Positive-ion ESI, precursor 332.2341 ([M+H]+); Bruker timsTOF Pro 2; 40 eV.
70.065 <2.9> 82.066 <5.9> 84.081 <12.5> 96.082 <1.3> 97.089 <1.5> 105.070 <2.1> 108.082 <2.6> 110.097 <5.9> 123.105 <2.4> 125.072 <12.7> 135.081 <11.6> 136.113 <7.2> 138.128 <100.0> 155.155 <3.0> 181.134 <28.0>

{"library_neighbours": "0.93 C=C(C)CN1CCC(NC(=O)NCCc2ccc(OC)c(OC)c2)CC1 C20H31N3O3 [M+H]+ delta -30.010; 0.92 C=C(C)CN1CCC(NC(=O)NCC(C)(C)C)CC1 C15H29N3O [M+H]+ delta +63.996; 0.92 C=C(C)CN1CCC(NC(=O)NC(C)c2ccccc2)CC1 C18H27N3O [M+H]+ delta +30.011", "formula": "C19H29N3O2", "precursor_ion": "C19H30N3O2+", "fragments": "181.134 C10H17N2O+, 138.128 C9H16N+, 136.113 C9H14N+, 135.081 C9H11O+, 125.072 C6H9N2O+, 110.097 C7H12N+, 84.081 C5H10N+, 82.066 C5H8N+", "rdbe": "7", "smiles": "C=C(C)CN1CCC(NC(=O)NCCc2ccc(OC)cc2)CC1", "name": "3-[2-(4-methoxyphenyl)ethyl]-1-[1-(2-methylprop-2-en-1-yl)piperidin-4-yl]urea"}
